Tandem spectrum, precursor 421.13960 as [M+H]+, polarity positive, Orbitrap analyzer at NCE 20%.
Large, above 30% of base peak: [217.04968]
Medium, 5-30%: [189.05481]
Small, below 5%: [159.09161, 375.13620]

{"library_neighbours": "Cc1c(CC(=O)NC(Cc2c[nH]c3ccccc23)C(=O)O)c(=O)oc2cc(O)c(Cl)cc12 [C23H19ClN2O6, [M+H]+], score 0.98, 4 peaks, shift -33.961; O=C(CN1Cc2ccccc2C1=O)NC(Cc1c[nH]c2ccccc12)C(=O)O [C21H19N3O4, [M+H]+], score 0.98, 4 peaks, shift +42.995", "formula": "C23H20N2O6", "class": "Organic acids and derivatives / Carboxylic acids and derivatives", "smiles": "Cc1c(CC(=O)NC(Cc2c[nH]c3ccccc23)C(=O)O)c(=O)oc2cc(O)ccc12", "name": "EiM07-20340"}
